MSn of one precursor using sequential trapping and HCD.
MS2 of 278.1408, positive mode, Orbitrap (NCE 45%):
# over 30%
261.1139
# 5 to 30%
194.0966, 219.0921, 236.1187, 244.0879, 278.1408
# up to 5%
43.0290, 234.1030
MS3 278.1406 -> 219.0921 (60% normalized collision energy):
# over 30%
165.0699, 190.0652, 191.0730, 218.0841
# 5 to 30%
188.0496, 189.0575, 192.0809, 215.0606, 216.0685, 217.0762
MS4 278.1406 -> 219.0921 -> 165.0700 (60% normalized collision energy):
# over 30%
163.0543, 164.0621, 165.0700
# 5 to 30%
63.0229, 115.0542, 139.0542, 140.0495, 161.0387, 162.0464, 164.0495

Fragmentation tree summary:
C16H16N5+ -(CH5N3)-> C15H11N2+ -(C2H2N2)-> C13H9+
Adduct	[M+H]+
Formula	C16H15N5
Class	Indoles and derivatives / Indoles
Smiles	N=C(N)c1ccc(-c2cc3ccc(C(=N)N)cc3[nH]2)cc1
Name	dapi
